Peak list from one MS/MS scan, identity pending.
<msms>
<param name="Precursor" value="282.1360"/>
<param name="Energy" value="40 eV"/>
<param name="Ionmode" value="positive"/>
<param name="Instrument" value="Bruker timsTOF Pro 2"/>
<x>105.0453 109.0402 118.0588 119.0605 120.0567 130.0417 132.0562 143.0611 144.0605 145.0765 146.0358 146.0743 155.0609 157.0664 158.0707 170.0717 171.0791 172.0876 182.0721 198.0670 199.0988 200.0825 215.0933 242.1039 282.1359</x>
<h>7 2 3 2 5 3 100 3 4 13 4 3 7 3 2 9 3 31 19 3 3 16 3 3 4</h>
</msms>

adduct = [M+H]+
neutral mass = 281.1277
formula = C15H15N5O
rdbe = 11
smiles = c1(C2CCN(c3ccncc3C#N)C2)nc(C2CC2)no1
